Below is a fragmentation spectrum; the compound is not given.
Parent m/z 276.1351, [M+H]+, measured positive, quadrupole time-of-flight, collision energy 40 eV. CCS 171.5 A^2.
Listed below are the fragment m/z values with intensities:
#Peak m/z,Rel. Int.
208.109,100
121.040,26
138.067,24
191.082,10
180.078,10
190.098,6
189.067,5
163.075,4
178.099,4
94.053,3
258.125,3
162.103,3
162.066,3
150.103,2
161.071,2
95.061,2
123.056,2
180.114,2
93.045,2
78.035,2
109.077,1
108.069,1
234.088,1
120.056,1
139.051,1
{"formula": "C14H17N3O3", "smiles": "O=C(NC1CCOC1)c1ccnc(NC(=O)C2CC2)c1"}
